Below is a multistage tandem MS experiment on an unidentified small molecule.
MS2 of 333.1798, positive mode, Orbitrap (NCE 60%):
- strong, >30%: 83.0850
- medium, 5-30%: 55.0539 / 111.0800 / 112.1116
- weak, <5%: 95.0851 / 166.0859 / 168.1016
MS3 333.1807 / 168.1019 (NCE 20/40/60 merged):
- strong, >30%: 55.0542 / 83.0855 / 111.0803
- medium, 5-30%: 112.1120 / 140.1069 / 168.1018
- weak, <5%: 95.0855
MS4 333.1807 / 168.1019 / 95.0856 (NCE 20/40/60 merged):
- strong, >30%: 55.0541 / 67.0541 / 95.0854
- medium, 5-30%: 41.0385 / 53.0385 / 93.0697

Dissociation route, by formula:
C18H25N2O4+, minus C9H11NO2 gives C9H14NO2+, minus C2H3NO2 gives C7H11+
What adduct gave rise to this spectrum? [M+H]+. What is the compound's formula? C18H24N2O4. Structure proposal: c1cc(NC(=O)CNC(=O)C2CCCCC2)cc(C(=O)OCC)c1.
